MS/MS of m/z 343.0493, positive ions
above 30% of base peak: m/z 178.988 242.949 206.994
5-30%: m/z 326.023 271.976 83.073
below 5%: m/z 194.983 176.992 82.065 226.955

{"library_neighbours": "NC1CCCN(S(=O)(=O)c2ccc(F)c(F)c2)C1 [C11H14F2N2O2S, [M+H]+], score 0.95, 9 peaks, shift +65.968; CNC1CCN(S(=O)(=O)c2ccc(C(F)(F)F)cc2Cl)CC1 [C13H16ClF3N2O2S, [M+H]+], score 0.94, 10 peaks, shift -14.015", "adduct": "[M+H]+", "formula": "C12H14ClF3N2O2S", "precursor_ion": "C12H15ClF3N2O2S+", "fragments": "326.023 C12H12ClF3NO2S+; 271.976 C8H6ClF3NO2S+; 242.949 C7H3ClF3O2S+; 178.988 C7H3ClF3+; 83.073 C5H9N+", "smiles": "NC1CCN(S(=O)(=O)c2ccc(C(F)(F)F)cc2Cl)CC1", "instrument": "Bruker timsTOF Pro 2", "collision_energy": "40 eV", "ccs": "173.1"}
